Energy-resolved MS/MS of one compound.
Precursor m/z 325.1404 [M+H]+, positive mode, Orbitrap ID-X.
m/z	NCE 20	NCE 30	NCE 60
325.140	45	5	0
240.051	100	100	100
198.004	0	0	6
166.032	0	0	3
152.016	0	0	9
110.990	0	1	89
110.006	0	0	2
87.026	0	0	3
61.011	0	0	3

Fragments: 240.051 C11H14NOS2+, 110.990 C5H3OS+
Formula: C16H24N2OS2
Smiles: N1(CC2CSCCCN2C(=O)c2cccs2)CCCCC1
